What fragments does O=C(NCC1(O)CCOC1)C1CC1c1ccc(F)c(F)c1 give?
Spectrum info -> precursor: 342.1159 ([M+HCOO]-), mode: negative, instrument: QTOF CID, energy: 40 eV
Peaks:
[
- mz: 196.058 height: 100 id: C10H8F2NO-
- mz: 153.052 height: 45 id: C9H7F2-
- mz: 296.109 height: 27 id: C15H16F2NO3-
- mz: 195.064 height: 10 id: C11H9F2O-
- mz: 71.014 height: 9 id: C3H3O2-
- mz: 127.037 height: 8 id: C7H5F2-
- mz: 267.070 height: 5
- mz: 250.069 height: 5 id: C13H10F2NO2-
- mz: 180.039 height: 5
- mz: 264.082 height: 4 id: C14H12F2NO2-
- mz: 179.030 height: 3
- mz: 268.079 height: 3 id: C13H12F2NO3-
]
Collision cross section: 178.7
